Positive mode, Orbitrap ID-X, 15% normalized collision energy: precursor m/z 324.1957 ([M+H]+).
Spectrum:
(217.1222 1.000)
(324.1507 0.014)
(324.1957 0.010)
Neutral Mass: 323.1885
Candidate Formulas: C21H25NO2 (-0.3 ppm), C13H27ClFN5O (-1.2 ppm), C13H29N3O4S (+1.7 ppm), C15H31Cl2N3 (-3.3 ppm), C14H22FN7O (+4.4 ppm); 12 CHNOPSFCl formulas within 5 ppm
Formula: C21H25NO2
Fragments: 217.1222 C14H17O2+
Name: 4-(4-tert-butylphenyl)-N-(2-methylphenyl)-4-oxobutanamide
Smiles: Cc1ccccc1NC(=O)CCC(=O)c1ccc(C(C)(C)C)cc1
